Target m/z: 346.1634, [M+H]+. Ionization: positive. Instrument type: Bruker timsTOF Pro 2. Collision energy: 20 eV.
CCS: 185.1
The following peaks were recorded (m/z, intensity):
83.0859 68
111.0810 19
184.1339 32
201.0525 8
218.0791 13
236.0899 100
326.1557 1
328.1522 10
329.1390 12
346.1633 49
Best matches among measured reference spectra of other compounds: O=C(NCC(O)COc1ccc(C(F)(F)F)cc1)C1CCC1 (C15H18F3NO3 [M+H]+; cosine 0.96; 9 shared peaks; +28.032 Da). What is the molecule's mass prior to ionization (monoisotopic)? 345.1552. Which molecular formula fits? C17H22F3NO3. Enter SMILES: O=C(NCC(O)COc1ccc(C(F)(F)F)cc1)C1CCCCC1.
